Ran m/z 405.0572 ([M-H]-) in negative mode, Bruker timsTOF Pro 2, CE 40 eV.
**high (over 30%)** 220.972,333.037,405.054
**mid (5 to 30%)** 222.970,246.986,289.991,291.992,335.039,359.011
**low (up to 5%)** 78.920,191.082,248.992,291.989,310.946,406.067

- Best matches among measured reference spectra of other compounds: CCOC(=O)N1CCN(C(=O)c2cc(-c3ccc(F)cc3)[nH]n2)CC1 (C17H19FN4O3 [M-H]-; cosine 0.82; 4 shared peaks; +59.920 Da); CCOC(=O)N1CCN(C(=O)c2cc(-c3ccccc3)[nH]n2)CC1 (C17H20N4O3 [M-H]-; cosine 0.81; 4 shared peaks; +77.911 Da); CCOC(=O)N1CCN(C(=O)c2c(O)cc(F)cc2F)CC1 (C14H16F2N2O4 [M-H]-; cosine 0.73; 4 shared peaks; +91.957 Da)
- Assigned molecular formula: C17H19BrN4O3
- Key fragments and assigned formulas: 359.011 C15H12BrN4O2-; 333.037 C14H14BrN4O-; 289.991 C12H9BrN3O-; 220.972 C9H6BrN2-
- Neutral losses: C2H6O (ethanol) to 359.011
- Detected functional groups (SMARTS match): amide, carbamate, benzene ring, piperazine, pyrazole, aryl bromide
- Propose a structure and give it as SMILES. CCOC(=O)N1CCN(C(=O)c2cc(-c3ccc(Br)cc3)n[nH]2)CC1
